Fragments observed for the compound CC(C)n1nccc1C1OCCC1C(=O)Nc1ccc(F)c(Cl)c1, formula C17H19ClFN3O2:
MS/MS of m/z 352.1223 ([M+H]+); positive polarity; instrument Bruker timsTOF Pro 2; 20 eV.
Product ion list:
MZ,I
121.077,8
139.087,20
147.056,4
165.067,100
224.035,4
292.065,9
310.076,20
352.123,82
CCS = 185.1
